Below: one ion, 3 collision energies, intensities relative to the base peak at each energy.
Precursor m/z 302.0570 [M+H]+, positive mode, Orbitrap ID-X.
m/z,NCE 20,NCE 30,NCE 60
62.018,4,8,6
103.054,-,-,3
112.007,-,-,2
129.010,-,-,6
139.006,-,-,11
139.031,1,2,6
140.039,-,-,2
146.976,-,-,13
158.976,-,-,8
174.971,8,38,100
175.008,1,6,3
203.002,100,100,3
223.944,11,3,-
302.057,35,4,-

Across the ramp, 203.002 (C9H9Cl2O+) is the base peak at the low end and 174.971 (C7H5Cl2O+) at the high end.
Q: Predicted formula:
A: C11H13Cl2N5O
Q: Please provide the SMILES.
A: CCOc1c(Cl)cc(Cl)cc1CNc1nnnn1C
